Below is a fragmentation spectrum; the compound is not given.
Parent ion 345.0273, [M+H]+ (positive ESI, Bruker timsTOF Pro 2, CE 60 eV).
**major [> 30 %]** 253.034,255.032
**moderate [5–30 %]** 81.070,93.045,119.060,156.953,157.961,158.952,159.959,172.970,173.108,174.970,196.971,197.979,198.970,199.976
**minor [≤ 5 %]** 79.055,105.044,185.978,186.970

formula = C13H17BrN2O2S
groups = aniline nitrogen, pyridine, piperidine, aryl bromide
name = 7-(4-bromopyridin-2-yl)-2lambda6-thia-7-azaspiro[4.5]decane-2,2-dione
smiles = O=S1(=O)CCC2(CCCN(c3cc(Br)ccn3)C2)C1
